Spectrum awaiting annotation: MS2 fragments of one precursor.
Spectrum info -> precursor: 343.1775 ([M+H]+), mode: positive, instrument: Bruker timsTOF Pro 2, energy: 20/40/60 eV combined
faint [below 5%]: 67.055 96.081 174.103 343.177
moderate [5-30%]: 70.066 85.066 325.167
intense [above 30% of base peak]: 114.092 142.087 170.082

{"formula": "C18H22N4O3", "groups": "amide; lactam; alcohol; benzene ring; pyrazole", "smiles": "c1c(-c2ccccc2C)n[nH]c1NC(=O)CN1CCCCC(O)C1=O", "name": "2-(3-hydroxy-2-oxoazepan-1-yl)-N-[3-(2-methylphenyl)-1H-pyrazol-5-yl]acetamide"}
